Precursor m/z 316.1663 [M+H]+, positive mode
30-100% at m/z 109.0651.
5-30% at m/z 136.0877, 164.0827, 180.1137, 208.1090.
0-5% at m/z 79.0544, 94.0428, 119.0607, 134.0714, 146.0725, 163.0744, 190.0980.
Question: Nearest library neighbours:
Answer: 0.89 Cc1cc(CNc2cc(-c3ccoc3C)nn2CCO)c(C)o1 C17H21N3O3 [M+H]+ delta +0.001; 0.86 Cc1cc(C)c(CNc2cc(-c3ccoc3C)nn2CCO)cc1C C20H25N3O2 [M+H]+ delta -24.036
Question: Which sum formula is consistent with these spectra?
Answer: C17H21N3O3
Question: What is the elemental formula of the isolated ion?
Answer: C17H22N3O3+
Question: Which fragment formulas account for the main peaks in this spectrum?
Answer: 208.1090 C10H14N3O2+, 180.1137 C9H14N3O+, 164.0827 C8H10N3O+, 136.0877 C7H10N3+, 109.0651 C7H9O+
Question: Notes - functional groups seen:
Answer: alcohol, furan, pyrazole
Question: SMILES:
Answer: CCc1ccc(CNc2cc(-c3ccoc3C)nn2CCO)o1
Question: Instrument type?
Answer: Bruker timsTOF Pro 2
Question: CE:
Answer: 40 eV
Question: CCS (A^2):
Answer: 179.4
